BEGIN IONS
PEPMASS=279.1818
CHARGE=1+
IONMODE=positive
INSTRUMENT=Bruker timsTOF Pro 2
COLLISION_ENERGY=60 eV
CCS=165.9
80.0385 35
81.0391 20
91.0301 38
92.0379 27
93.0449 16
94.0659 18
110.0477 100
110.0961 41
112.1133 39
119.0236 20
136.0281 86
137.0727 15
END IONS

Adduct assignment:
[M+H]+
Determine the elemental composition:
C14H22N4O2
Candidate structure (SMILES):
COc1ncccc1NC(=O)NCC1CCCN(C)C1
